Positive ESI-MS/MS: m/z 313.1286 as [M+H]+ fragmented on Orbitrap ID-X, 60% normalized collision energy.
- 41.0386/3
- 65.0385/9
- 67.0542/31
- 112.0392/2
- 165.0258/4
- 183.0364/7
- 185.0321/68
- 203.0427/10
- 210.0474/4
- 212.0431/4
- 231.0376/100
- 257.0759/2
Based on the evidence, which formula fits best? C14H15F3N4O
Which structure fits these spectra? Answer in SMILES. NC(CNC(=O)c1cccn2cc(C(F)(F)F)nc12)C1CC1
